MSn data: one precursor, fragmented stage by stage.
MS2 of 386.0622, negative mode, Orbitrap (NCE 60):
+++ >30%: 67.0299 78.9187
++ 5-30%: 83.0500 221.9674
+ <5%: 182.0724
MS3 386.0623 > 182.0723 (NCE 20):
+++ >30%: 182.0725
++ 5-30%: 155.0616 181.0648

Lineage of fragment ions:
C17H17BrN5O- -(C6H9BrN2O)-> C11H8N3-
Which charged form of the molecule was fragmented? [M-H]-. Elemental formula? C17H18BrN5O. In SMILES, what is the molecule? OC1CC(Cn2ccnc2)CC1Nc1nccc2c(Br)cncc12.
